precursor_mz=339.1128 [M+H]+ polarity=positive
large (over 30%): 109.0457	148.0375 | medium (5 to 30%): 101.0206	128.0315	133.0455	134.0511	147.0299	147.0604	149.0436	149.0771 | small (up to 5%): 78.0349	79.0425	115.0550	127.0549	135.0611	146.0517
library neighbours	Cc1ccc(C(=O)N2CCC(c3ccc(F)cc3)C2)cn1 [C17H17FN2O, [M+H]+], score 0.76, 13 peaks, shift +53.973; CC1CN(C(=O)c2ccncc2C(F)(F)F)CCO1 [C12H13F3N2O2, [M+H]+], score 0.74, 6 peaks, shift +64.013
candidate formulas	C17H15ClN6 (+2.5 ppm), C17H14F4N2O (+3.8 ppm), C15H19N2O5P (+7.0 ppm), C9H16F2N8O2S (-8.8 ppm); 83 CHNOPSFCl formulas within 10 ppm
formula	C17H14F4N2O
fragments	147.0604 C10H8F+, 146.0517 C10H7F+, 134.0511 C9H7F+
smiles	O=C(c1ccncc1C(F)(F)F)N1CCC(c2ccc(F)cc2)C1
instrument	Bruker timsTOF Pro 2
collision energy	60 eV
ccs	176.6
